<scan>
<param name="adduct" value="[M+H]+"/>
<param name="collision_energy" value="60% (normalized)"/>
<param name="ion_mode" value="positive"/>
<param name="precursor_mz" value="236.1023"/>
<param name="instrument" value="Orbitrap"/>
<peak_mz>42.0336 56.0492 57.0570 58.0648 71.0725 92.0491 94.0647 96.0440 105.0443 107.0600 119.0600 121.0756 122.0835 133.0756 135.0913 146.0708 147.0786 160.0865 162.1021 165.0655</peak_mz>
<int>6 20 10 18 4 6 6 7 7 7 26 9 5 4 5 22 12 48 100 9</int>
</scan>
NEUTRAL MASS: 235.0957
FRAGMENTS: 162.1021 C9H12N3+, 160.0865 C9H10N3+, 146.0708 C8H8N3+, 119.0600 C7H7N2+, 56.0492 C3H6N+
FORMULA: C11H13N3O3
RDBE: 7
NAME: 6-(4-methyl-3-oxopiperazin-1-yl)pyridine-2-carboxylic acid
SMILES: CN1CCN(c2cccc(C(=O)O)n2)CC1=O
